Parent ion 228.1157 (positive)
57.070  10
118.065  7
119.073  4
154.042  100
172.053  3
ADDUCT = [M+H]+
CANDIDATE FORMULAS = C8H19FNO3P (-1.0 ppm), C9H19ClFNO2 (-1.8 ppm), C12H18ClNO (+3.2 ppm), C11H18NO2P (+4.0 ppm); 6 CHNOPSFCl formulas within 5 ppm
FORMULA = C12H18ClNO
FRAGMENTS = 172.053 C8H11ClNO+; 154.042 C8H9ClN+; 119.073 C8H9N+; 118.065 C8H8N+; 57.070 C4H9+
DIAGNOSTIC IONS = 57.070 = butyl cation
SMILES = c1ccc(Cl)c(C(O)CNC(C)(C)C)c1
INSTRUMENT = Orbitrap ID-X
COLLISION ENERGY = NCE 30%
